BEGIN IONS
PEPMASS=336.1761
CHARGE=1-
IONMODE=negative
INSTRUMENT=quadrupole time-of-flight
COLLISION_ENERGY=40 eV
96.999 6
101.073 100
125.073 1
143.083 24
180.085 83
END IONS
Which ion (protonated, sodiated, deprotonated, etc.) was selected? [M-H]-. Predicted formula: C17H27N3O2S. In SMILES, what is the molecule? CC(=O)NC(C)(C)C(=O)NCCc1nc(C2CCCCC2)cs1.
